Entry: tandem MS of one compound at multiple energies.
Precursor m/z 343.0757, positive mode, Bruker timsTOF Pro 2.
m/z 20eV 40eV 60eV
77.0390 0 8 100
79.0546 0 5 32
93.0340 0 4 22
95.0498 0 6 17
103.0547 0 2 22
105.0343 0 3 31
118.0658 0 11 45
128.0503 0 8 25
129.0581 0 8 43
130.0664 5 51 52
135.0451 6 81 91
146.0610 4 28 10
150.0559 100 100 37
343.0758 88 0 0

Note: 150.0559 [C8H8NO2+] is the top peak at low CE, replaced by 77.0390 [C6H5+] once the energy is high.
{"adduct": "[M+H]+", "formula": "C17H14N2O4S", "smiles": "O=S(=O)(NCc1cccc2c1OCO2)c1cnc2ccccc2c1"}
